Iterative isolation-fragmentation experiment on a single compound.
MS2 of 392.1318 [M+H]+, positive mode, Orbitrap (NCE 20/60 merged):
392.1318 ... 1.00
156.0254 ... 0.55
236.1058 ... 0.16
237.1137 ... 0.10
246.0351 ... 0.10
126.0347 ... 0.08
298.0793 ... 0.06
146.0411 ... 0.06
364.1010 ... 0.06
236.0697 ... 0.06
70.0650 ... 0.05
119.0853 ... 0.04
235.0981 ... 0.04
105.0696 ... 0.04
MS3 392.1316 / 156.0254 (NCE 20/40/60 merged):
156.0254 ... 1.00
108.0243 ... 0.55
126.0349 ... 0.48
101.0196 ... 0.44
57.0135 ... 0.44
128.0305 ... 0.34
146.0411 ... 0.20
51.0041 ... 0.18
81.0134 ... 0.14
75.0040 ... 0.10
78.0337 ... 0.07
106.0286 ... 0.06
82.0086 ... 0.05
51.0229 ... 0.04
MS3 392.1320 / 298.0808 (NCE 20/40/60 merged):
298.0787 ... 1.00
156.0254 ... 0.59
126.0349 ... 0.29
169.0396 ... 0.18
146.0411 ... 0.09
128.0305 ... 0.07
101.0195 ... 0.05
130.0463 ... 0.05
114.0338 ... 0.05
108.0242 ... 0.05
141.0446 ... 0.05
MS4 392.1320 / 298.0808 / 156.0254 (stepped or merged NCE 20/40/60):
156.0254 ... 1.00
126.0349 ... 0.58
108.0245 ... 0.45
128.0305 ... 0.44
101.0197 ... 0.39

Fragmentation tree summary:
C21H16F2N5O+, minus C14H12N4 gives C7H4F2NO+
Question: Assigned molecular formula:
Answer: C21H15F2N5O
Question: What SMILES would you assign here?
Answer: Nc1ccc(F)c(C(=O)c2c[nH]c3ncc(-c4cnc(C5CC5)nc4)cc23)c1F
